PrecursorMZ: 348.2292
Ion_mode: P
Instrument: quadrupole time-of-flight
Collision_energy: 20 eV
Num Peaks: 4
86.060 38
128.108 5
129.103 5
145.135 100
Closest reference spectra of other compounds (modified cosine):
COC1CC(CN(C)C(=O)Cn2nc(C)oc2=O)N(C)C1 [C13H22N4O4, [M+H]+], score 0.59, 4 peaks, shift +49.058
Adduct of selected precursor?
[M+H]+
If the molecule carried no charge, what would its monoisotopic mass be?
347.2209
Molecular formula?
C19H29N3O3
Formula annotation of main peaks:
145.135 C7H17N2O+, 128.108 C7H14NO+, 86.060 C4H8NO+
What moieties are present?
amide, methoxy, urea, benzene ring
Translate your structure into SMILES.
COc1cccc(C2CC(NC(=O)N(CCNC(C)=O)C(C)C)C2)c1
Compound:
N-{2-[(propan-2-yl)({[(1r,3r)-3-(3-methoxyphenyl)cyclobutyl]carbamoyl})amino]ethyl}acetamide
